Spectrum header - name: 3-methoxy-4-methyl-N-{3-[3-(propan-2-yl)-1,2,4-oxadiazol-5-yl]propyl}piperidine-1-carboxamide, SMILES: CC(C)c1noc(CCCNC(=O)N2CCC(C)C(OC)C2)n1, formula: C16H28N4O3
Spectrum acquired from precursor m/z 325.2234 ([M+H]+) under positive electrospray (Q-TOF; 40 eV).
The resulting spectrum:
strong (>30%): 156.1024 98.0968
medium (5-30%): 196.1079 130.1229 124.0761 114.0552 112.1123 112.0398 97.0884 96.0809 88.0396 84.0805 83.0733 82.0653 81.0705 70.0657 69.0703 69.0343
CCS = 178.5
